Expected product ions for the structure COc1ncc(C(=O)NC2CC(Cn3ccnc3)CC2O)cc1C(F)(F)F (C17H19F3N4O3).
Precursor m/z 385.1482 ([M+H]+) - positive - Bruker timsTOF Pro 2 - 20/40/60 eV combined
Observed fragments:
69.0456 (7), 77.0395 (2), 79.0552 (4), 97.0657 (6), 163.0007 (12), 176.0322 (9), 204.0277 (89), 221.0542 (8), 299.1010 (3), 317.1117 (9), 385.1499 (100)
CCS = 197.1
